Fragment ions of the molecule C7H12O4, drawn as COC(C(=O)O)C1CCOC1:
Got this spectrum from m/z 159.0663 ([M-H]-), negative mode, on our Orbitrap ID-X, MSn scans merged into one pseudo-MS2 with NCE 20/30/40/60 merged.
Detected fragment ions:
69.034 : 0.08 <C4H5O->
97.029 : 0.24 <C5H5O2->
109.029 : 0.04 <C6H5O2->
129.056 : 0.02 <C6H9O3->
159.066 : 1.00 <C7H11O4->
